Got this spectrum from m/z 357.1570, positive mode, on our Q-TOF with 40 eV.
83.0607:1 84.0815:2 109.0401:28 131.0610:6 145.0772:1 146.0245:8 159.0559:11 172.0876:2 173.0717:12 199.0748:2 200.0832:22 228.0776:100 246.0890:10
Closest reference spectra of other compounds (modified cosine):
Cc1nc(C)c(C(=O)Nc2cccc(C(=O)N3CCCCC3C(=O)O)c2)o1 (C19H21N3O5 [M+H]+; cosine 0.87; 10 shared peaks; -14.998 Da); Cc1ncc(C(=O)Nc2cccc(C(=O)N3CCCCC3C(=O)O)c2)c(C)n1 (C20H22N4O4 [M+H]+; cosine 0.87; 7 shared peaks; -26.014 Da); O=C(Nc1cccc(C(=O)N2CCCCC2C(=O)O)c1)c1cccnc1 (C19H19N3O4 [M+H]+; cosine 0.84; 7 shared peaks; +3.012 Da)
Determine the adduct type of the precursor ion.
[M+H]+
Possible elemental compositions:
C15H29FO4S2 (+1.7 ppm), C18H20N4O4 (+3.6 ppm), C16H22F2N4OS (+4.2 ppm), C19H21FN4S (+7.4 ppm); 70 CHNOPSFCl formulas within 10 ppm
Identify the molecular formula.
C18H20N4O4
Main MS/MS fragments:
228.0776 C12H10N3O2+, 200.0832 C11H10N3O+, 173.0717 C10H9N2O+, 159.0559 C9H7N2O+, 109.0401 C5H5N2O+
Are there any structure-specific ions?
84.0815 = tetrahydropyridinium (piperidine type)
Output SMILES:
Cn1cncc1C(=O)Nc1cccc(C(=O)N2CCCCC2C(=O)O)c1
